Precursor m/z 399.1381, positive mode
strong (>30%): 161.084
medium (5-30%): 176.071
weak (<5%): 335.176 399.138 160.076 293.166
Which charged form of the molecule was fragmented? [M+H]+. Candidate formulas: C21H22N2O4S (+2.0 ppm), C18H29ClF2OS2 (-2.1 ppm), C13H26F3O8P (-2.3 ppm), C9H22F4N8OS2 (+3.5 ppm); 163 CHNOPSFCl formulas within 10 ppm. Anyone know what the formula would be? C21H22N2O4S. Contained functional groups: amide, aniline nitrogen, sulfonamide, benzene ring, furan. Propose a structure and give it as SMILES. c1c(S(=O)(=O)Nc2ccc3oc(C)c(C)c3c2)ccc2c1N(C(C)=O)CCC2. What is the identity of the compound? 1-acetyl-N-(2,3-dimethyl-1-benzofuran-5-yl)-1,2,3,4-tetrahydroquinoline-7-sulfonamide. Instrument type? Bruker timsTOF Pro 2. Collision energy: 20 eV. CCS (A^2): 194.7.
